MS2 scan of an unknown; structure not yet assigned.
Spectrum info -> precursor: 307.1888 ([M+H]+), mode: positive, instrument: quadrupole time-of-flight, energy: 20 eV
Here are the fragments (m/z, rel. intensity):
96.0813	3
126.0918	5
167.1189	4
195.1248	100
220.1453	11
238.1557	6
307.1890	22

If [M+H]+ is correct, the neutral compound is 307.1888 - 1.0073 = 306.1815 Da.
We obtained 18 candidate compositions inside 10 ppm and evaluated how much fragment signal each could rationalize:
C11H23FN6O3 -0.1 ppm, 100%
C14H22N6O2 +3.6 ppm, 100%
C14H30N2OS2 +5.1 ppm, 88%
C9H23ClN10 +6.4 ppm, 97%
C9H20F2N10 -8.2 ppm, 92%
Fragment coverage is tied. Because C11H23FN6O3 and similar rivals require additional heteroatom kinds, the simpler C14H22N6O2 is chosen (+3.6 ppm; RDBE 7).
Identify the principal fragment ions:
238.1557 C12H20N3O2+, loss of C2H3N3
220.1453 C12H18N3O+, loss of C2H5N3O
195.1248 C9H15N4O+, loss of C5H8N2O
167.1189 C9H15N2O+, loss of C5H8N4O
126.0918 C7H12NO+, loss of C7H11N5O
Substructure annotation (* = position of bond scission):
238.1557 *CC1(O)CCCN(Cc2noc(CCC)n2)C1
220.1453 *CC1(*)CCCN(Cc2noc(CCC)n2)C1
195.1248 *CN1CCCC(O)(Cn2ccnn2)C1
126.0918 *CN1CCCC(O)(C*)C1
The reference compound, CCCc1nc(CN2CCCC(O)(Cn3ccnn3)C2)no1, has the formula C14H22N6O2.
